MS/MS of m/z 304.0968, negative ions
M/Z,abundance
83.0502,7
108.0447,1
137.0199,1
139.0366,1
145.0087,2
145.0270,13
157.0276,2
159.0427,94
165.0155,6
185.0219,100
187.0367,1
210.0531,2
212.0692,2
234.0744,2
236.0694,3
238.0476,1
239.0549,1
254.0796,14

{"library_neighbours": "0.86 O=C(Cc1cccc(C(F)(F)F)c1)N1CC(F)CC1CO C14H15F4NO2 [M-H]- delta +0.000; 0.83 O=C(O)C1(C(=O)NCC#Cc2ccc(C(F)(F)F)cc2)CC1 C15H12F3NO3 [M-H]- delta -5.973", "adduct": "[M-H]-", "formula": "C14H15F4NO2", "precursor_ion": "C14H14F4NO2-", "smiles": "O=C(Cc1ccc(C(F)(F)F)cc1)N1CC(F)CC1CO", "name": "1-[(2S,4S)-4-fluoro-2-(hydroxymethyl)pyrrolidin-1-yl]-2-[4-(trifluoromethyl)phenyl]ethan-1-one", "instrument": "Bruker timsTOF Pro 2", "collision_energy": "40 eV", "ccs": "165.9"}
